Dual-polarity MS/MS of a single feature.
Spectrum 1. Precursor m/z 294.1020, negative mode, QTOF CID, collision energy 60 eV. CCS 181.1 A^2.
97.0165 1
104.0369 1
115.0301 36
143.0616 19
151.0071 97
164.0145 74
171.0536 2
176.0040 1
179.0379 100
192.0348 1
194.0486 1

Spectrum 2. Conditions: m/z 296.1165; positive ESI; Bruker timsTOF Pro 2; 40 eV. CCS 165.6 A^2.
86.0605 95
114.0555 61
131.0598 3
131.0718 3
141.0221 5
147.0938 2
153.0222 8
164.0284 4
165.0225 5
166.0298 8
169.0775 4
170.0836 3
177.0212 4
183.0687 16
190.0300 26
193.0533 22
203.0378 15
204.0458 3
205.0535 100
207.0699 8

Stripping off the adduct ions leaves 295.1093 from 294.1020 as [M-H]-, 295.1092 from 296.1165 as [M+H]+.
From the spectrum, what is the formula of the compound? C14H18ClN3O2
Key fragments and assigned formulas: from the [M-H]- precursor, 179.0379 C9H8ClN2-; 151.0071 C7H4ClN2-; 143.0616 C9H7N2-; 115.0301 C7H3N2-
Elucidated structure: CC(=O)N(C)CC(=O)Nc1cc(Cl)ccc1NC1CC1
